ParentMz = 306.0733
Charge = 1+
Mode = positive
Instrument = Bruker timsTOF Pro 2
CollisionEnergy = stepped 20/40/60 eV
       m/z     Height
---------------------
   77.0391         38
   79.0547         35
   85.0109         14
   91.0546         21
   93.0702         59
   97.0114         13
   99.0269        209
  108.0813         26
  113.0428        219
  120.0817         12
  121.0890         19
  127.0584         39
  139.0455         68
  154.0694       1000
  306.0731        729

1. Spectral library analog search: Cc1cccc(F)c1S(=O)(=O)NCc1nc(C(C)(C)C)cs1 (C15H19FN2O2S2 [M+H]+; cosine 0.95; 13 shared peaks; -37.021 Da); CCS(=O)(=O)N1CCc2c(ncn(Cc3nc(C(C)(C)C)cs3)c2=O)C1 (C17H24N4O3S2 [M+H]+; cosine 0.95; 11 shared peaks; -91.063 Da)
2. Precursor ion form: [M+H]+
3. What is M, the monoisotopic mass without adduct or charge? 305.0657
4. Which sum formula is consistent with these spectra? C14H15N3OS2
5. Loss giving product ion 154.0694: C6H4N2OS
6. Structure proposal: CC(C)(C)c1csc(Cn2cnc3sccc3c2=O)n1
